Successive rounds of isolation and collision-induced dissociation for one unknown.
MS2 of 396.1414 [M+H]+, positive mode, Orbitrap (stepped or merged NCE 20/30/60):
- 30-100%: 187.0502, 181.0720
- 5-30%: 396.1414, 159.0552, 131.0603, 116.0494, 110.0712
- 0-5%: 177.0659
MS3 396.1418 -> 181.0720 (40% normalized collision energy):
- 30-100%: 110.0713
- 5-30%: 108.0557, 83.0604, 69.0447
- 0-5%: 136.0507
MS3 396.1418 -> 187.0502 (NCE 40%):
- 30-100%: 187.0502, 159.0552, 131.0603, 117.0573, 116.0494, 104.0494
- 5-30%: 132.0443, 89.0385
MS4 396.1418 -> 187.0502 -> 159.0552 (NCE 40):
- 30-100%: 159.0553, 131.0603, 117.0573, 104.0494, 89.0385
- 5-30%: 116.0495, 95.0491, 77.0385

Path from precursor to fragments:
C18H18N7O4+ -(C11H9N3O2)-> C7H9N4O2+
C18H18N7O4+ -(C8H11N5O2)-> C10H7N2O2+ -(CO)-> C9H7N2O+
Q: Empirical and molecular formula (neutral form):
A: C18H17N7O4
Q: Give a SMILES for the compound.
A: Cn1ccnc1C1(CNC(=O)c2ccc(-n3cc[nH]c3=O)cc2)NC(=O)NC1=O
